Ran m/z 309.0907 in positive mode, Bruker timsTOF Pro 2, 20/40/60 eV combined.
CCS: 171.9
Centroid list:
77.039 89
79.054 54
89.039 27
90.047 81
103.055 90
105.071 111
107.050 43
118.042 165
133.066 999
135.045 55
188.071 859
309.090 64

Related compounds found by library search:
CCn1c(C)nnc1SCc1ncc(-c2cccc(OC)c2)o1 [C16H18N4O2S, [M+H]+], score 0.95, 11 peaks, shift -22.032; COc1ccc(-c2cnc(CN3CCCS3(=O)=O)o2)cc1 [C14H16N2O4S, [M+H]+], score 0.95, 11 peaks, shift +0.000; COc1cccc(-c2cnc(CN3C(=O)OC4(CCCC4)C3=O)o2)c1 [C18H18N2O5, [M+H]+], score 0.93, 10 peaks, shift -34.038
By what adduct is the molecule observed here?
[M+H]+
So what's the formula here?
C14H16N2O4S
Write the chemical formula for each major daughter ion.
188.071 C11H10NO2+, 107.050 C7H7O+, 90.047 C7H6+, 79.054 C6H7+, 77.039 C6H5+
Present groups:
methoxy; sulfonamide; benzene ring
SMILES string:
COc1cccc(-c2cnc(CN3CCCS3(=O)=O)o2)c1
